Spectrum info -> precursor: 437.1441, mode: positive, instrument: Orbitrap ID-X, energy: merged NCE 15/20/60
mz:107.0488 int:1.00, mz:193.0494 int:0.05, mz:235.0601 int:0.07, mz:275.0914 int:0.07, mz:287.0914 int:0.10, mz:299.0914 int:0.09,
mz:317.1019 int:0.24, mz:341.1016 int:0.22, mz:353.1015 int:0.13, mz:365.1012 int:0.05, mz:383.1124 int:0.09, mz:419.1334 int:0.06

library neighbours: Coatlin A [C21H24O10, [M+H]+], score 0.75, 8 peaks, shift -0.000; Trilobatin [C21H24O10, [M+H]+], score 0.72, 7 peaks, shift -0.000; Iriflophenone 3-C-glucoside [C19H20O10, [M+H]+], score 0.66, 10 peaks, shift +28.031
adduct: [M+H]+
neutral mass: 436.1369
candidate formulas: C21H24O10 (-0.3 ppm), C16H31Cl2FN2O4S (+0.6 ppm), C21H15F3N8 (-0.8 ppm), C11H21F4N8O4P (+2.0 ppm), C19H27Cl2F5O (+2.1 ppm); 124 CHNOPSFCl formulas within 5 ppm
formula: C21H24O10
diagnostic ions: 107.0488 = hydroxybenzyl
smiles: Oc1c(C(=O)CCc2ccc(O)cc2)c(O)cc(O)c1C1OC(CO)C(O)C(O)C1O
name: Nothofagin
reported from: Aspalathus linearis
